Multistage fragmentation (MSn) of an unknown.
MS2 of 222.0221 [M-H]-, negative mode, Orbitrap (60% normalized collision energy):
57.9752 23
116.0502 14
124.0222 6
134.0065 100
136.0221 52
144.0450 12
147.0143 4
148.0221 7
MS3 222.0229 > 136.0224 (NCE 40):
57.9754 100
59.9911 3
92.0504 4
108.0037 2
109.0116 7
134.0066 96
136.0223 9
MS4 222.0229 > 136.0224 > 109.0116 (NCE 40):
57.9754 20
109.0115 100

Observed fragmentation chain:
C10H8NO3S- -(C3H2O3)-> C7H6NS- -(CHN)-> C6H5S-
- Identify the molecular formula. C10H9NO3S
- Tentative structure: S1CC(=O)N(CC(=O)O)c2ccccc21
